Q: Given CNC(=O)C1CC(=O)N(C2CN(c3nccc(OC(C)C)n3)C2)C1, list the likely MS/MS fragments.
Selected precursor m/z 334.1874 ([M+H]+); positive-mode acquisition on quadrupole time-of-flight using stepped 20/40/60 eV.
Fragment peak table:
95.025, 6 <C4H3N2O+> / 122.072, 4 <C6H8N3+> / 124.051, 10 <C5H6N3O+> / 150.067, 51 <C7H8N3O+> / 179.093, 5 <C8H11N4O+> / 292.141, 100 <C13H18N5O3+> / 334.188, 8 <C16H24N5O3+>
